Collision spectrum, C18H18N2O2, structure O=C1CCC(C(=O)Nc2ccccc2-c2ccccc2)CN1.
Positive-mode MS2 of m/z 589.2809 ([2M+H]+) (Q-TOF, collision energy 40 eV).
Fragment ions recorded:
(98.061,7)|(126.056,5)|(170.097,24)|(266.118,49)|(278.117,9)|(295.144,100)
